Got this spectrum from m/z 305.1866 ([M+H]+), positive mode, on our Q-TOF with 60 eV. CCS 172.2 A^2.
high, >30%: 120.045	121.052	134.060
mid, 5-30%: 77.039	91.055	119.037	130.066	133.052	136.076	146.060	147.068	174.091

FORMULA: C17H24N2O3
GROUPS: amide, methoxy, aniline nitrogen, benzene ring, piperidine
SMILES: COc1ccccc1N1CCC(NC(=O)C2CCCO2)CC1
